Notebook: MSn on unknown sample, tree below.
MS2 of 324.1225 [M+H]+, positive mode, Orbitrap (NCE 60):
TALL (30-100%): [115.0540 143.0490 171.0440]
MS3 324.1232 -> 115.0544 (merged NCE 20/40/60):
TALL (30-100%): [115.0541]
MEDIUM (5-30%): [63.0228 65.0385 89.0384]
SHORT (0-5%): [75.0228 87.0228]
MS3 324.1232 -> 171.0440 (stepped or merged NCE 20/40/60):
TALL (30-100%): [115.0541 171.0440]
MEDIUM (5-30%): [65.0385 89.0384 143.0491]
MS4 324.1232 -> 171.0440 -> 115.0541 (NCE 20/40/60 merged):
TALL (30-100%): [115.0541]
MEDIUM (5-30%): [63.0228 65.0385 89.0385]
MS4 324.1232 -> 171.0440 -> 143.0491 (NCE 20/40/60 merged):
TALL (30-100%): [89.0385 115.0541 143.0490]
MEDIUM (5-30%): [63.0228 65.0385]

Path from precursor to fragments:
C19H18NO4+ -(C10H11NO4)-> C9H7+
C19H18NO4+ -(C8H11NO2)-> C11H7O2+ -(C2O2)-> C9H7+
C19H18NO4+ -(C8H11NO2)-> C11H7O2+ -(CO)-> C10H7O+
Q: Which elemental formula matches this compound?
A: C19H17NO4
Q: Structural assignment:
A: C1=CC(C(=O)Nc2ccc(OC)cc2OC)=Cc2ccccc2O1
